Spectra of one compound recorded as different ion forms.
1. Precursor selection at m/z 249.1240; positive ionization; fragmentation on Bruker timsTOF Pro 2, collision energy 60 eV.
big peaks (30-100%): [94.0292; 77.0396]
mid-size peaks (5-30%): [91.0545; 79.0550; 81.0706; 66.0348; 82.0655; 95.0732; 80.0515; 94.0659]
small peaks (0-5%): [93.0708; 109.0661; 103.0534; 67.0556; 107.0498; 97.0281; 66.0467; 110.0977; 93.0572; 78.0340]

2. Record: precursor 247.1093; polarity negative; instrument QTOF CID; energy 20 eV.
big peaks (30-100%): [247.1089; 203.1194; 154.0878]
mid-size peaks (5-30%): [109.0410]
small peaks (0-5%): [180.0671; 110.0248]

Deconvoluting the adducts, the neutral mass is 248.1167 from 249.1240 as [M+H]+, 248.1166 from 247.1093 as [M-H]-.
formula: C13H16N2O3
fragments: from the [M-H]- precursor, 203.1194 C12H15N2O-, 154.0878 C8H12NO2-, 109.0410 C5H5N2O-
smiles: O=C(O)C1CC12CCN(C(=O)c1ccc[nH]1)CC2
